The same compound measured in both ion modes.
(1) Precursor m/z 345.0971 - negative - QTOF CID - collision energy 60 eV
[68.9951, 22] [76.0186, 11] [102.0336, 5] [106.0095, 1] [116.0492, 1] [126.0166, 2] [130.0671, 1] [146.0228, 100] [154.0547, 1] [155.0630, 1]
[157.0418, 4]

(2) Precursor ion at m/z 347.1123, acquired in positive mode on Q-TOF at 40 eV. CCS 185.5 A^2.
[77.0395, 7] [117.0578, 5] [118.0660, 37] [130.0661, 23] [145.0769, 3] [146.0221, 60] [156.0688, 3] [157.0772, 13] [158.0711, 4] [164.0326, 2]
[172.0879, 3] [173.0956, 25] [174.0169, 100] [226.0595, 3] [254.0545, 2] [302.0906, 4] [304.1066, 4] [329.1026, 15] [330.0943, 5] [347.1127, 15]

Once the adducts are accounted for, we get 346.1044 from 345.0971 as [M-H]-, 346.1050 from 347.1123 as [M+H]+.
{"formula": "C17H13F3N4O", "fragments": "from the [M+H]+ precursor, 329.1026 C17H12F3N4+; 174.0169 C7H3F3NO+; 158.0711 C9H8N3+; 146.0221 C6H3F3N+", "smiles": "Cc1c(NC(=O)c2ccc(C(F)(F)F)nc2)cnn1-c1ccccc1", "name": "N-(5-methyl-1-phenyl-1H-pyrazol-4-yl)-6-(trifluoromethyl)pyridine-3-carboxamide"}
